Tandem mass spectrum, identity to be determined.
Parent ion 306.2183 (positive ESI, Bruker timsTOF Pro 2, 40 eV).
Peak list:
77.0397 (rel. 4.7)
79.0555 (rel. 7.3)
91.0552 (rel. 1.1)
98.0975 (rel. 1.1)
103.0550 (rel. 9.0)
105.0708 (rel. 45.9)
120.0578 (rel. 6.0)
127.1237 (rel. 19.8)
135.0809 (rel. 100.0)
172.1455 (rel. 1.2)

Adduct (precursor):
[M+H]+
Write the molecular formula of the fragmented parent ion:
C17H28N3O2+
List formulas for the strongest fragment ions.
135.0809 C9H11O+, 127.1237 C7H15N2+, 120.0578 C6H6N3+, 105.0708 C8H9+, 103.0550 C8H7+, 79.0555 C6H7+, 77.0397 C6H5+
Structurally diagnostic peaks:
77.0397 = phenyl
From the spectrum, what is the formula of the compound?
C17H27N3O2
IHD?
6
Structure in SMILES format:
CCC(C(N)=O)N1CCN(C(C)c2ccccc2OC)CC1
